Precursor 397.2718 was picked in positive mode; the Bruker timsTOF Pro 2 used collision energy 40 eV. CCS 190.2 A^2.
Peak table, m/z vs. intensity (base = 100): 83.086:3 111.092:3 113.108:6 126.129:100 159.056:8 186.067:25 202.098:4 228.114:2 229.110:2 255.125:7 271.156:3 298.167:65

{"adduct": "[M+H]+", "formula": "C22H32N6O", "smiles": "C(CN1C(C)CCC1C)N1CCN(C(=O)c2cc(C)ccc2-n2cnnc2)CC1", "name": "1-[2-(2,5-dimethylpyrrolidin-1-yl)ethyl]-4-[5-methyl-2-(4H-1,2,4-triazol-4-yl)benzoyl]piperazine"}
